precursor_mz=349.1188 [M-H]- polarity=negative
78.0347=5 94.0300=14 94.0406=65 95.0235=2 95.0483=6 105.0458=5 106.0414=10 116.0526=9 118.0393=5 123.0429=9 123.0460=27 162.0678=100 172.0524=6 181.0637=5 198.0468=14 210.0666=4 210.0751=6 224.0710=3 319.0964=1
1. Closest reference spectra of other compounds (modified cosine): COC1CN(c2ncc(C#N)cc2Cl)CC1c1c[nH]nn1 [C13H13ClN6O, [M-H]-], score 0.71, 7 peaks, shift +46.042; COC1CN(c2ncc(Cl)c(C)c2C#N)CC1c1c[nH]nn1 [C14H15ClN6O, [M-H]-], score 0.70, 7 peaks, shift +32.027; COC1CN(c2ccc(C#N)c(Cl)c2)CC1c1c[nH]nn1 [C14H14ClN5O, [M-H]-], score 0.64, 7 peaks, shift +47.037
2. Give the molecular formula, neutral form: C15H19ClN6O2
3. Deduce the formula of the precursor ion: C15H18ClN6O2-
4. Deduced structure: COC1CN(c2ncc(C(=O)N(C)C)cc2Cl)CC1c1c[nH]nn1
5. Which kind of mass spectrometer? Bruker timsTOF Pro 2
6. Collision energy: 60 eV
7. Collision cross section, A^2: 183.9
